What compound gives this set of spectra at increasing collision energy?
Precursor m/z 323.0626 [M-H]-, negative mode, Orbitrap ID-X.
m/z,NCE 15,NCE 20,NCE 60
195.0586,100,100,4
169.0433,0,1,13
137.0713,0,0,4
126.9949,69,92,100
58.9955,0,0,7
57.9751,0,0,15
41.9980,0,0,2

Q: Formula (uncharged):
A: C15H17ClN2O2S
Q: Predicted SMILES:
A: CCCc1cc(=O)nc(SCCOc2ccc(Cl)cc2)[nH]1
